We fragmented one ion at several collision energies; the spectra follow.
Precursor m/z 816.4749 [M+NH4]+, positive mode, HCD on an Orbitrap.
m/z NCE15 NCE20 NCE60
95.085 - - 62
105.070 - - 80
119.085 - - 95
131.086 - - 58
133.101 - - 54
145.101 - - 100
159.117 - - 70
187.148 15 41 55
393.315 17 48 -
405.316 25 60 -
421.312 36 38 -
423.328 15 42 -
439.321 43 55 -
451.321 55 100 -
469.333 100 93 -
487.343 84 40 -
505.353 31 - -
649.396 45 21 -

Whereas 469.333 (C30H45O4+) is the most intense fragment under gentle conditions, 145.101 (C11H13+) prevails under harsh ones.
Assign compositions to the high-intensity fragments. 649.396 C36H57O10+, 505.353 C30H49O6+, 487.343 C30H47O5+, 469.333 C30H45O4+, 451.321 C30H43O3+, 439.321 C29H43O3+, 423.328 C29H43O2+, 421.312 C29H41O2+. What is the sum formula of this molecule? C41H66O15. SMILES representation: CC1(CO)CCC2(C(=O)OC3OC(CO)C(O)C(O)C3O)CCC3(C)C(=CCC4C5(C)CC(O)C(OC6OCC(O)C(O)C6O)C(C)(CO)C5CCC43C)C2C1.
